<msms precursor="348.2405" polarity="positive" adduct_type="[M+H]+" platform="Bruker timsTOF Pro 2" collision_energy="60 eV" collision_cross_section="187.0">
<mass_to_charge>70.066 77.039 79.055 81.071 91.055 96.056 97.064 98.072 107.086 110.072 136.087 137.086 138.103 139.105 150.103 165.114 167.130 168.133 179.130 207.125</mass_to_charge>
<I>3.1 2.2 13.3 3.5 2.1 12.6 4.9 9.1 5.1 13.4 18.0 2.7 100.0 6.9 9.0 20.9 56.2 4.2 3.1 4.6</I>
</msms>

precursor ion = C18H30N5O2+
formula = C18H29N5O2
rdbe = 7
smiles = Cc1nc(C2CCCN(C(=O)CNC(=O)CCC3CCCC3)C2)n[nH]1
